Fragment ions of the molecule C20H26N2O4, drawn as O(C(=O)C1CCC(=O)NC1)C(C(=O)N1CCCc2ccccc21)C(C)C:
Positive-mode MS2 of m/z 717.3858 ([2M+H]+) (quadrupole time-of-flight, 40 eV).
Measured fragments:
strong (>30%): 198.1129 359.1972
medium (5-30%): 126.0553 216.1384 226.1075
weak (<5%): 134.0969 234.1487
